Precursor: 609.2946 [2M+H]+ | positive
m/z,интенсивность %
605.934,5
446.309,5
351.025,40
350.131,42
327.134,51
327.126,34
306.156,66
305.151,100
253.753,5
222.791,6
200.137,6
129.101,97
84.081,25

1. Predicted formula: C16H20N2O4
2. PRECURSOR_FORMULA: C32H41N4O8+
3. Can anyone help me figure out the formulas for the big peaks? 305.151 C16H21N2O4+, 129.101 C6H13N2O+, 84.081 C5H10N+
4. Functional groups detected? amide, lactam, benzene ring
5. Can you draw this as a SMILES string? O=C(CCc1ccc2c(c1)OCO2)NC1CCCCNC1=O
6. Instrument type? Bruker timsTOF Pro 2
7. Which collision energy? stepped 20/40/60 eV
8. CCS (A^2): 232.2
